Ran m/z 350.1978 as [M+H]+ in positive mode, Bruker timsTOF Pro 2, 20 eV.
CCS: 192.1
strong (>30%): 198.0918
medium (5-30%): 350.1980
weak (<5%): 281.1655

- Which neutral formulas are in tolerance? C20H23N5O (+0.8 ppm), C14H25F2N5O3 (-5.8 ppm), C15H29FN3O3P (-7.3 ppm); 31 CHNOPSFCl formulas within 10 ppm
- Anyone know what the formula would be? C20H23N5O
- Which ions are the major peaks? 198.0918 C13H12NO+
- Moieties: tertiary amine; benzene ring; pyridine; piperidine
- Any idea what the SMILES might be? c1c(CN2CCC(n3cncn3)CC2)ccc(Oc2cccnc2)c1C
